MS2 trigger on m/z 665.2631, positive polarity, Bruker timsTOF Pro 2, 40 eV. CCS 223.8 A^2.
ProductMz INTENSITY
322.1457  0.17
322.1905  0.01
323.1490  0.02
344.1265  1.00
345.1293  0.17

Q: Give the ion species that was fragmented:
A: [2M+Na]+
Q: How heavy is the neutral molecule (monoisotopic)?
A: 321.1365
Q: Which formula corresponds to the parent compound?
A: C20H19NO3
Q: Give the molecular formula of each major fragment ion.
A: 344.1265 C20H19NNaO3+
